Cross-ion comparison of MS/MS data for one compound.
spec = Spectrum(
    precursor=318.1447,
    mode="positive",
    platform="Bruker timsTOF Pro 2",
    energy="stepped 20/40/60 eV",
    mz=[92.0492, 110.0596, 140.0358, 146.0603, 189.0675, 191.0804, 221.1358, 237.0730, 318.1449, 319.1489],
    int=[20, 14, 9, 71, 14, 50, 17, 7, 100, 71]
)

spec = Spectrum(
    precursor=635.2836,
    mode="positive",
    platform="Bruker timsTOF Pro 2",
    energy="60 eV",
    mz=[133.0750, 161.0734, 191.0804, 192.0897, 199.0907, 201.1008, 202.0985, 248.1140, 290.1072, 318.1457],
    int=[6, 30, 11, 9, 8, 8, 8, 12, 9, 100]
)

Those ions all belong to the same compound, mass 317.1374 from 318.1447 as [M+H]+; 317.1382 from 635.2836 as [2M+H]+.
State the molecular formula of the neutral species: C16H19N3O4. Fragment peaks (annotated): from the [2M+H]+ precursor, 318.1457 C16H20N3O4+, 202.0985 C11H12N3O+, 201.1008 C12H13N2O+, 191.0804 C10H11N2O2+, 133.0750 C8H9N2+. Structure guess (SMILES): CN1C(=O)COC(C(=O)N2CCOC3CC32)C1c1cccnc1. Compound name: rac-(5R,6S)-4-methyl-6-{2-oxa-5-azabicyclo[4.1.0]heptane-5-carbonyl}-5-(pyridin-3-yl)morpholin-3-one.
